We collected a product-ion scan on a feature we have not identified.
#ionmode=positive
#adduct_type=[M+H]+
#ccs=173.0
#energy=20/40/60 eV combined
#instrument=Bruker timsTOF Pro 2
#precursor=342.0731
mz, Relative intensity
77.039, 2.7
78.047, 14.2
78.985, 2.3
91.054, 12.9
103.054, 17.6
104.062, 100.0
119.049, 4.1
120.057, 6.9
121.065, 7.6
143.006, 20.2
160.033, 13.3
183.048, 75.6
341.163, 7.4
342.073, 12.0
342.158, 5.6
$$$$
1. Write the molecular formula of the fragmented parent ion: C16H18ClFNO2S+
2. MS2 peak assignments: 183.048 C9H11O2S+; 143.006 C7H5ClF+; 104.062 C8H8+
3. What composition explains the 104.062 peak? C8H8+
4. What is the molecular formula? C16H17ClFNO2S
5. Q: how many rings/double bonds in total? 8
6. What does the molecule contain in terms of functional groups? secondary amine; benzene ring; aryl fluoride; aryl chloride
7. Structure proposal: CS(=O)(=O)CC(NCc1cccc(Cl)c1F)c1ccccc1
